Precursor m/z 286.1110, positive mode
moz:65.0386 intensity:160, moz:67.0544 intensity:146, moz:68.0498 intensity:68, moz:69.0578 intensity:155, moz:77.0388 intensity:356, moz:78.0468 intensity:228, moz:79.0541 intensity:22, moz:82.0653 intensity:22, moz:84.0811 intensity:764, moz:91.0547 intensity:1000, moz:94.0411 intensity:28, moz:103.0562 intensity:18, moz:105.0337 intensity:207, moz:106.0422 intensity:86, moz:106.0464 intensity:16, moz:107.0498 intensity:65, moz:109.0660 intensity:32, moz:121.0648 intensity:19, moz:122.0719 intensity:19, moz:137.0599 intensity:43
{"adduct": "[M+H]+", "candidate_formulas": "C13H19NO4S (+0.9 ppm), C7H20N5O3PS (+4.5 ppm), C9H18F2N3O3P (-5.8 ppm), C17H11N5 (+8.0 ppm), C11H22ClFNO2P (-8.2 ppm); 28 CHNOPSFCl formulas within 10 ppm", "formula": "C13H19NO4S", "fragments": "105.0337 C7H5O+; 91.0547 C7H7+; 84.0811 C5H10N+; 78.0468 C6H6+; 77.0388 C6H5+; 69.0578 C4H7N+; 67.0544 C5H7+; 65.0386 C5H5+", "smiles": "COc1ccc(S(=O)(=O)NCC2CCCO2)cc1C", "instrument": "Bruker timsTOF Pro 2", "collision_energy": "60 eV", "ccs": "168.5"}
